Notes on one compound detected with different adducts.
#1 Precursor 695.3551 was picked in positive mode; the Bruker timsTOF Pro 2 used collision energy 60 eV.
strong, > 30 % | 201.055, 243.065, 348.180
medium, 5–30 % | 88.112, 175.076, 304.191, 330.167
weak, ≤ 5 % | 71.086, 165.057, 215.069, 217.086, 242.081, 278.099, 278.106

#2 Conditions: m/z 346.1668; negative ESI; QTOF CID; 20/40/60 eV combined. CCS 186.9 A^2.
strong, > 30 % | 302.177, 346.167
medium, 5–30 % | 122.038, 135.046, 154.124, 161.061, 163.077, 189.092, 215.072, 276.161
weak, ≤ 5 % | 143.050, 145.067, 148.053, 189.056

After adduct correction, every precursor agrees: 347.1739 from 695.3551 as [2M+H]+; 347.1741 from 346.1668 as [M-H]-.
Q: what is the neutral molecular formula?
C19H25NO5
Q: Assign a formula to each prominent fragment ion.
from the [2M+H]+ precursor, 348.180 C19H26NO5+, 330.167 C19H24NO4+, 304.191 C18H26NO3+, 243.065 C14H11O4+, 201.055 C12H9O3+
What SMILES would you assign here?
CC(C)(C)CN1C(=O)CCC(C(=O)O)C1c1cccc2c1OCCO2
